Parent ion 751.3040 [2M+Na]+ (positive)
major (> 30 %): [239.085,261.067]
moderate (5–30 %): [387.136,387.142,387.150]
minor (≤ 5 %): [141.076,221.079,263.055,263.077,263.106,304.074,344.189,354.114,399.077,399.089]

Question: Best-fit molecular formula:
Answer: C17H24N4O3S
Question: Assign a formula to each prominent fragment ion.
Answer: 239.085 C11H15N2O2S+
Question: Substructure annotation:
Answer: aniline nitrogen; sulfonamide; benzene ring
Question: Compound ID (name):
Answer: 1-[(3-butyl-1,2,4-oxadiazol-5-yl)methyl]-N-ethyl-2,3-dihydro-1H-indole-6-sulfonamide
Question: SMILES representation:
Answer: CCCCc1noc(CN2CCc3ccc(S(=O)(=O)NCC)cc32)n1
Question: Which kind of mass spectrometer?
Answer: Bruker timsTOF Pro 2
Question: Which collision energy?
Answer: 60 eV
Question: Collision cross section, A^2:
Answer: 261.0
